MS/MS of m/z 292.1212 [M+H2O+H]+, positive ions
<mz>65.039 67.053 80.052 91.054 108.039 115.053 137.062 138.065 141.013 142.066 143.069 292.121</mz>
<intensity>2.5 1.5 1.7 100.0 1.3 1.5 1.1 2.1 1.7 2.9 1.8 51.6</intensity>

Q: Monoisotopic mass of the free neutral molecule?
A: 273.1033
Q: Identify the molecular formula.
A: C15H16ClN3
Q: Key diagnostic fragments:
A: 91.054 = benzyl/tropylium
Q: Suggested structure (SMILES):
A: N#Cc1cc(CNCc2ccccc2Cl)c(C)n1C
Q: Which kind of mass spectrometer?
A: Bruker timsTOF Pro 2
Q: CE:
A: stepped 20/40/60 eV
Q: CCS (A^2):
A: 164.1
